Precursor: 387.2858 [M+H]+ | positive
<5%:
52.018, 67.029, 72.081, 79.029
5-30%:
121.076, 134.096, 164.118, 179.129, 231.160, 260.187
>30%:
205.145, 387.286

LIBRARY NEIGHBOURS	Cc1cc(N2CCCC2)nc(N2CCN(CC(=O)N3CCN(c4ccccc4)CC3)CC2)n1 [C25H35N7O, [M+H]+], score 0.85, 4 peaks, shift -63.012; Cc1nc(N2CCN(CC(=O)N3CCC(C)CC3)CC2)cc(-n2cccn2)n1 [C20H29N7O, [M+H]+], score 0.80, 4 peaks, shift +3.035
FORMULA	C21H34N6O
FRAGMENTS	231.160 C13H19N4+, 205.145 C11H17N4+, 179.129 C9H15N4+
SMILES	Cc1nc(N2CCCC2)cc(N2CCN(CC(=O)N3CCCCCC3)CC2)n1
INSTRUMENT	Orbitrap ID-X, MSn scans merged into one pseudo-MS2
COLLISION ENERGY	merged NCE 20/40/45/60
